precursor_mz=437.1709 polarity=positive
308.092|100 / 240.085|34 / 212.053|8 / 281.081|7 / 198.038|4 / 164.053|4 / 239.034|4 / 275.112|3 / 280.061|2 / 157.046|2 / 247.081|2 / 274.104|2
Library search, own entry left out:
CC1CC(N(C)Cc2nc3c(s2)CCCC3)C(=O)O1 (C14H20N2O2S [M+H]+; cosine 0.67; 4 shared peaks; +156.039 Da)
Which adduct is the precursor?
[M+H]+
Neutral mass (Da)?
436.1632
Which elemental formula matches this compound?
C22H26F2N2O3S
Functional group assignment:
amide; tertiary amine; benzene ring; morpholine; thiophene
Connectivity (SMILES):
C1COCCN1C(c1ccc(OC(F)F)cc1)c1c(NC(C)=O)sc2c1CCCC2
Substance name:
N-{3-[[4-(difluoromethoxy)phenyl](4-morpholinyl)methyl]-4,5,6,7-tetrahydro-1-benzothien-2-yl}acetamide
MS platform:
Orbitrap ID-X
Which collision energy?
60% (normalized)
